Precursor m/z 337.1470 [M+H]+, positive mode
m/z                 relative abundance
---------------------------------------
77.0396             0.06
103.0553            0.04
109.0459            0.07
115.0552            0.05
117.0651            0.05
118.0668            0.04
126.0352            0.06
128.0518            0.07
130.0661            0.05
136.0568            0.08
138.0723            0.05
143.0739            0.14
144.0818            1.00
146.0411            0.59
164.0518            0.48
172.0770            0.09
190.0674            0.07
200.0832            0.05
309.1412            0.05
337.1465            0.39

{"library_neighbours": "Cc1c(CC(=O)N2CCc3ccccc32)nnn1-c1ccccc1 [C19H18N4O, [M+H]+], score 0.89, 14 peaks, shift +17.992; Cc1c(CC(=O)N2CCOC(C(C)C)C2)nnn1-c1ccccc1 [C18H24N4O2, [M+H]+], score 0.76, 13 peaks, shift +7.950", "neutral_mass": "336.1386", "candidate_formulas": "C13H25ClN4O2S (+3.1 ppm), C19H17FN4O (+3.2 ppm), C17H27Cl2FO (-7.7 ppm); 56 CHNOPSFCl formulas within 10 ppm", "formula": "C19H17FN4O", "groups": "amide; benzene ring; aryl fluoride", "smiles": "Cc1c(CC(=O)N2CCc3ccc(F)cc32)nnn1-c1ccccc1", "instrument": "Bruker timsTOF Pro 2", "collision_energy": "stepped 20/40/60 eV", "ccs": "182.7"}
